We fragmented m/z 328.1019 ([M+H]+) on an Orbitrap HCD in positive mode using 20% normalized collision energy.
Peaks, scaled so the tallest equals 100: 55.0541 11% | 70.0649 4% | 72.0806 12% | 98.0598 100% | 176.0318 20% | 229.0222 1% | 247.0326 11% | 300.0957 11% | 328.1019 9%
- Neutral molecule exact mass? 327.0943
- Ion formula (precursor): C13H13F3N5O2+
- Give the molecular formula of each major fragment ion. 98.0598 C5H8NO+; 72.0806 C4H10N+; 70.0649 C4H8N+; 55.0541 C4H7+
- Fragment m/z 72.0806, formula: C4H10N+
- What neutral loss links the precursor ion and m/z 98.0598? C8H5F3N4O
- Diagnostic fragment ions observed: 70.0649 = pyrrolinium (proline/pyrrolidine immonium)
- Write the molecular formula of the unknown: C13H12F3N5O2
- Anyone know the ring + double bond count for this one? 9
- What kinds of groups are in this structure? amide, benzene ring, pyrrolidine, trifluoromethyl
- Canonical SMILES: O=C(c1nnn(-c2ccc(OC(F)(F)F)cc2)n1)N1CCCC1
